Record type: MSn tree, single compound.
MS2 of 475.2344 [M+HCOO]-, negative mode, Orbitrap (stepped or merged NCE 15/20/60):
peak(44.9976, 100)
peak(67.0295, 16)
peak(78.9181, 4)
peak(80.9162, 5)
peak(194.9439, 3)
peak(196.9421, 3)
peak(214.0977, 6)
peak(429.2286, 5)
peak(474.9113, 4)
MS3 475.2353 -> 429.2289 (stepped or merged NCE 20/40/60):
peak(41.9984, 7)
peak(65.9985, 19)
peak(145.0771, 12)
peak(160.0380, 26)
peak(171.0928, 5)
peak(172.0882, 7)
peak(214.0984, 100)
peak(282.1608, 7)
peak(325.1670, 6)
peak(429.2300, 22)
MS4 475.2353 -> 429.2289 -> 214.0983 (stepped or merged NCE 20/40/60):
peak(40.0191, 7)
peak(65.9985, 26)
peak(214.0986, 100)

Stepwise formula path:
C27H31N4O4- -(CH2O2)-> C26H29N4O2- -(C14H17NO)-> C12H12N3O-
Elemental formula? C26H30N4O2
Any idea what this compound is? 1-[6-(3,5-dimethylphenoxy)pyrimidin-4-yl]-N-(2-phenylethyl)piperidine-4-carboxamide
Structural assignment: Cc1cc(C)cc(Oc2cc(N3CCC(C(=O)NCCc4ccccc4)CC3)ncn2)c1
